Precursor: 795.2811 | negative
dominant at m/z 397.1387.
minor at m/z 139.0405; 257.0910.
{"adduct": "[2M-H]-", "neutral_mass": "398.1453", "formula": "C19H21F3N2O4", "groups": "carboxylic acid, amide, benzene ring, piperazine, trifluoromethyl", "smiles": "O=C(CC1(C(=O)O)CCC1)N1CCN(C(=O)c2ccc(C(F)(F)F)cc2)CC1", "instrument": "Bruker timsTOF Pro 2", "collision_energy": "40 eV", "ccs": "264.0"}
